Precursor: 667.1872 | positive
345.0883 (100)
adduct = [2M+Na]+
formula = C15H18N2O4S
instrument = Bruker timsTOF Pro 2
collision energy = 20 eV
ccs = 242.0
